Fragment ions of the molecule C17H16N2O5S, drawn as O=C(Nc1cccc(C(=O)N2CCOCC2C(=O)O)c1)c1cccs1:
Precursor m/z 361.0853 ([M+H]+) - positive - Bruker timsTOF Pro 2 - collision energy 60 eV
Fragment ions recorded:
| m/z | rel. int. |
|---|---|
| 110.9907 | 999 |
| 184.0220 | 59 |
| 169.0529 | 58 |
| 147.0268 | 48 |
| 112.9862 | 44 |
| 170.0609 | 36 |
| 202.0314 | 31 |
| 141.0570 | 30 |
| 130.0659 | 29 |
| 174.0363 | 27 |
| 94.0297 | 25 |
| 201.0242 | 24 |
CCS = 185.1
